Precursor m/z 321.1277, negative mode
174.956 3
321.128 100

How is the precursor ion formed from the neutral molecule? [M-H]-. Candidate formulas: C16H22N2O3S (-0.4 ppm), C10H21F3N2O6 (-0.6 ppm), C17H15FN6 (+2.3 ppm), C9H16F6N6 (+2.8 ppm), C11H22F4N2O2S (+3.6 ppm); 22 CHNOPSFCl formulas within 5 ppm. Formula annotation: C16H22N2O3S. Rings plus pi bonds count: 7. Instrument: Orbitrap ID-X. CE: NCE 20%.
